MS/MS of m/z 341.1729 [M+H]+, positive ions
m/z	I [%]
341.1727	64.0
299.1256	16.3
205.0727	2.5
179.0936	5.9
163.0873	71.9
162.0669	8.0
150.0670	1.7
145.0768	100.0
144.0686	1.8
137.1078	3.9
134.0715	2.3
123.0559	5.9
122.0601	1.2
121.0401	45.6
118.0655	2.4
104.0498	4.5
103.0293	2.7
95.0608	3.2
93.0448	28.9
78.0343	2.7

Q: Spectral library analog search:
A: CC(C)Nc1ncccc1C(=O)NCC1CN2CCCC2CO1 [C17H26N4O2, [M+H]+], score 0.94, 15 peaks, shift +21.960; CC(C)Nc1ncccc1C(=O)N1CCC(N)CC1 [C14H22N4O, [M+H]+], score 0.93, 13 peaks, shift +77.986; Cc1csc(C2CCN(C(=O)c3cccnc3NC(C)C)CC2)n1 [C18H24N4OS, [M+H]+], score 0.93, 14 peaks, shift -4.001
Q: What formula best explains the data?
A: C17H20N6O2
Q: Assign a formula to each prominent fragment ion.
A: 299.1256 C14H15N6O2+, 163.0873 C9H11N2O+, 145.0768 C9H9N2+, 121.0401 C6H5N2O+, 93.0448 C5H5N2+
Q: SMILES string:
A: c1(C(=O)NCCc2nnc(-c3ccco3)[nH]2)cccnc1NC(C)C
Q: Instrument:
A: Bruker timsTOF Pro 2
Q: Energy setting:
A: stepped 20/40/60 eV
Q: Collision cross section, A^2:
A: 186.7
